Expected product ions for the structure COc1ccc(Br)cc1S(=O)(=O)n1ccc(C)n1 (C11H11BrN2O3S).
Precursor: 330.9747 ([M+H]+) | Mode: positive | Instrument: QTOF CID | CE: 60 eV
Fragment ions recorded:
m/z         norm. int.  assignment
===================================
182.9556    54
169.9370    250         C6H3BrO+
154.9495    999         C6H4Br+
141.9424    59          C5H3Br+
128.9336    39
106.0408    25          C7H6O+
94.0411     184
78.0463     637         C6H6+
76.0307     703         C6H4+
75.0228     398         C6H3+
74.0148     123
63.0225     45
Collision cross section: 158.8
